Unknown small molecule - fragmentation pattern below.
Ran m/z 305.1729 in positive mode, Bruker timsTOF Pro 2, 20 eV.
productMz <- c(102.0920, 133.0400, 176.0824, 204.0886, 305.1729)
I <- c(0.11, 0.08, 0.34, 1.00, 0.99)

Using [M+H]+, the arithmetic 305.1729 - 1.0073 gives 304.1656 Da for M.
A 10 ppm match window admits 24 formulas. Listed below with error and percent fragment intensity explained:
C9H23F3N6S -0.3 ppm, 93%
C11H21FN6O3 -1.0 ppm, 95%
C14H20N6O2 +2.8 ppm, 100%
C9H21ClN10 +5.6 ppm, 93%
C13H24N2O6 +7.2 ppm, 72%
Record: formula C14H20N6O2; mass accuracy +2.8 ppm; RDBE 8; chosen by fragment support.
Fragments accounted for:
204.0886 C9H10N5O+, loss of C5H11NO
102.0920 C5H12NO+, loss of C9H9N5O
Fragment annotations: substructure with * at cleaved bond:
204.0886 *CCNC(=O)c1cnc2c(c1)nnn2C
102.0920 *N1CCCOCC1
Best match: 3-methyl-N-[2-(1,4-oxazepan-4-yl)ethyl]-3H-[1,2,3]triazolo[4,5-b]pyridine-6-carboxamide (C14H20N6O2), SMILES Cn1nnc2cc(C(=O)NCCN3CCCOCC3)cnc21
